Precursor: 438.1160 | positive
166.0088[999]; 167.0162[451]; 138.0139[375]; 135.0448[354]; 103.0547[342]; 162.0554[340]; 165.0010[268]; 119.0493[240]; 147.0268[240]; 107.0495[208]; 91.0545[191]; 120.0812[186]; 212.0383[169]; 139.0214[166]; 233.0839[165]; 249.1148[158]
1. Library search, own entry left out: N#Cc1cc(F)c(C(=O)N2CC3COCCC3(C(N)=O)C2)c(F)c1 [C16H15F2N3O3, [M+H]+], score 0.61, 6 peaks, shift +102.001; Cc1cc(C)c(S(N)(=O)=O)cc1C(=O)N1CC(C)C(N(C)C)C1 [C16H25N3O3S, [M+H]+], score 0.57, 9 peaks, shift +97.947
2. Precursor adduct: [M+H]+
3. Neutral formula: C19H23N3O5S2
4. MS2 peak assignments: 167.0162 C8H7O2S+, 165.0010 C8H5O2S+, 103.0547 C8H7+
5. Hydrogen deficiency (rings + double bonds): 10
6. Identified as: N-methyl-2-[2-methyl-5-(methylsulfamoyl)benzoyl]-1,2,3,4-tetrahydroisoquinoline-5-sulfonamide
7. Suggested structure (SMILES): CNS(=O)(=O)c1ccc(C)c(C(=O)N2CCc3c(cccc3S(=O)(=O)NC)C2)c1
8. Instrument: Bruker timsTOF Pro 2
9. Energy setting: 60 eV
10. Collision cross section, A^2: 204.4
